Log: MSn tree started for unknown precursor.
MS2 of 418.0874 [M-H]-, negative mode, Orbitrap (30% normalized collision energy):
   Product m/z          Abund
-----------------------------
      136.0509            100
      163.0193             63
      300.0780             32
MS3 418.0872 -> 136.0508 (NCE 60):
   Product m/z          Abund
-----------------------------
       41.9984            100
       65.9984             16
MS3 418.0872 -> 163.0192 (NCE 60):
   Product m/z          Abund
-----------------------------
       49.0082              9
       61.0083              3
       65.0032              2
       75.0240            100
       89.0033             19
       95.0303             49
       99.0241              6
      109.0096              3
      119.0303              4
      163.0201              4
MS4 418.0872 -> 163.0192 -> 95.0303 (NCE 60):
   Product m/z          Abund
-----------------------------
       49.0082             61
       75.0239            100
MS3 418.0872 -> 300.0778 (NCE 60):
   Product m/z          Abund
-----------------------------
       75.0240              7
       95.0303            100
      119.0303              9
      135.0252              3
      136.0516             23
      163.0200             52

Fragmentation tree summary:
C19H17FN3O5S- -(C13H11FO4S)-> C6H6N3O-
Assigned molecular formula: C19H18FN3O5S. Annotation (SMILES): Cc1nn(C2CCS(=O)(=O)C2)c(C)c1NC(=O)c1cc(=O)c2ccc(F)cc2o1.
